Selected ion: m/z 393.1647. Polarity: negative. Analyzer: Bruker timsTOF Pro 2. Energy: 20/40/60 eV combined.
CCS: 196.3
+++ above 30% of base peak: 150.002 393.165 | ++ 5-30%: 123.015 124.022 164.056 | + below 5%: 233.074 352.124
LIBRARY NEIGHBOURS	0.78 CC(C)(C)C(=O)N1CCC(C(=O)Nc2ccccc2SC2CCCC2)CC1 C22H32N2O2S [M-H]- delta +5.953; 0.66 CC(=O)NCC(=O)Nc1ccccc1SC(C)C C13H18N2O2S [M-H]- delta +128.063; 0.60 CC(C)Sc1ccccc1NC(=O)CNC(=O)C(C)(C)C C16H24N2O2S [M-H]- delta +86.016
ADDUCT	[M-H]-
FORMULA	C23H26N2O2S
SMILES	C=CCSc1ccccc1NC(=O)C1CCCN(C(=O)c2ccc(C)cc2)C1
